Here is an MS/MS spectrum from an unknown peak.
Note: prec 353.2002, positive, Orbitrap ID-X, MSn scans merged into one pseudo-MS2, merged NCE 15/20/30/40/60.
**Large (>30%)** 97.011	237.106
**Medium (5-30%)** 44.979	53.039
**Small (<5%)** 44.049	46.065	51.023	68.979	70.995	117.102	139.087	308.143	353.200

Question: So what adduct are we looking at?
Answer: [M+H]+
Question: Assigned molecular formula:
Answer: C17H28N4O2S
Question: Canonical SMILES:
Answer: CC(NC(=O)NCC1CCN(Cc2cccs2)CC1)C(=O)N(C)C
